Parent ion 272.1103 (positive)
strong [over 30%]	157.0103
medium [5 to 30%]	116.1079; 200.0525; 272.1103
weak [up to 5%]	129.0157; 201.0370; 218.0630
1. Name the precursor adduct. [M+H]+
2. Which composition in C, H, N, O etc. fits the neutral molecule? C13H15F2NO3
3. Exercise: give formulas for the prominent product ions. 218.0630 C9H10F2NO3+, 200.0525 C9H8F2NO2+, 157.0103 C7H3F2O2+, 116.1079 C6H14NO+
4. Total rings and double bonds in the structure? 6
5. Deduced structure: CC1CCOCCN1C(=O)c1cc(F)c(O)c(F)c1
6. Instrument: Bruker timsTOF Pro 2
7. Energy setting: 20 eV
8. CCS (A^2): 156.7
